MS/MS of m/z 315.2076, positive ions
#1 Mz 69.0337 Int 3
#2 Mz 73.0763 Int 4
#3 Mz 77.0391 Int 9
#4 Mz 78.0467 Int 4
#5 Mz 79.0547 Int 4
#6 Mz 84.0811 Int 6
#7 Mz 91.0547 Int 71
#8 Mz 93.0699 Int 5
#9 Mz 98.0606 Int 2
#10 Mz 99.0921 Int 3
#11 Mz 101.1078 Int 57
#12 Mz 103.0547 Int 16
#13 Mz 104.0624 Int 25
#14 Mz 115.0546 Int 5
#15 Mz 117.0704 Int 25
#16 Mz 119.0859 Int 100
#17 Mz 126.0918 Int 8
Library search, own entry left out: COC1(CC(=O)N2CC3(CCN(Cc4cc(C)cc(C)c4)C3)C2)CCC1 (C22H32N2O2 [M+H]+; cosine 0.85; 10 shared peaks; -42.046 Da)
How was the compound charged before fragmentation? [M+H]+
Formula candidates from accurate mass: C19H26N2O2 (+2.8 ppm), C14H27ClN6 (+5.6 ppm), C14H24F2N6 (-8.7 ppm); 19 CHNOPSFCl formulas within 10 ppm
What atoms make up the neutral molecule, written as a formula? C19H26N2O2
Output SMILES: CCc1ccc(CC(=O)N2CCCN(C(=O)C3CC3)CC2)cc1
MS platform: Bruker timsTOF Pro 2
Energy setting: 60 eV
CCS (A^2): 175.6
